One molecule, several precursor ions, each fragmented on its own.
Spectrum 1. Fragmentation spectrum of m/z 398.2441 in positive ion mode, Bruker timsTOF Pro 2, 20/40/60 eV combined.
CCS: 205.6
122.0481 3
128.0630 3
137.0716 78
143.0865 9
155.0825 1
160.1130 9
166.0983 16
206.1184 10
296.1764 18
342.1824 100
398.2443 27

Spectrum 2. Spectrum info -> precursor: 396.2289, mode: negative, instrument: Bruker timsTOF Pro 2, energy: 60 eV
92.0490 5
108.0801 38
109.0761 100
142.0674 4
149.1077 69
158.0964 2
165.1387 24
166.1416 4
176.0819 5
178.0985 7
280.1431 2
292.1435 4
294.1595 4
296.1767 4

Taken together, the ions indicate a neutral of 397.2368 from 398.2441 as [M+H]+, 397.2362 from 396.2289 as [M-H]-.
FORMULA	C23H31N3O3
FRAGMENTS	from the [M+H]+ precursor, 342.1824 C19H24N3O3+, 296.1764 C18H22N3O+, 206.1184 C12H16NO2+, 166.0983 C8H12N3O+, 137.0716 C7H9N2O+
SMILES	CC(C)c1cc(C(=O)N2CCC(C(=O)O)(c3ccccc3)CC2)nn1C(C)(C)C
